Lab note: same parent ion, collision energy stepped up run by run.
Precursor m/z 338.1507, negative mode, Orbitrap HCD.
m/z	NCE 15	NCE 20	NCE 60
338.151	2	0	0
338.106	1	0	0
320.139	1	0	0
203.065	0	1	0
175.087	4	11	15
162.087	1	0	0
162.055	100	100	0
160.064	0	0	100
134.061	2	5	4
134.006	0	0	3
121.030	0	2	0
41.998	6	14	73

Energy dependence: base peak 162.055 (C9H8NO2-) at low CE -> 160.064 (C9H8N2O-) at high CE.
1. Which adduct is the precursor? [M-H]-
2. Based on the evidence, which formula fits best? C19H21N3O3
3. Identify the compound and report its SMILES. CN1C(=O)CCc2cc(NC(=O)NCC(O)c3ccccc3)ccc21
